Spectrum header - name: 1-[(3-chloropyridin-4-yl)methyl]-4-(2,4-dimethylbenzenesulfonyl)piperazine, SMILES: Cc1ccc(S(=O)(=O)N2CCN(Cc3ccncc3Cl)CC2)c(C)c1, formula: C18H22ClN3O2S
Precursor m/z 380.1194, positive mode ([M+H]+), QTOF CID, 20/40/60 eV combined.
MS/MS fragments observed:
large [30-100%]	169.053 [C8H10ClN2+], 380.120 [C18H23ClN3O2S+], 176.119 [C10H14N3+], 126.011 [C6H5ClN+]
medium [5-30%]	211.087, 105.070 [C8H9+], 267.117 [C13H19N2O2S+]
Ion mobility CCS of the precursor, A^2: 187.2
